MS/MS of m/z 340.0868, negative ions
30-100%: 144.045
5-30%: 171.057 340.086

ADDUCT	[M-H]-
FORMULA	C16H15N5O2S
PRECURSOR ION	C16H14N5O2S-
RDBE	12
SMILES	CCCc1nnc(NC(=O)c2nn(-c3ccccc3)ccc2=O)s1
INSTRUMENT	Bruker timsTOF Pro 2
COLLISION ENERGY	20 eV
CCS	192.7
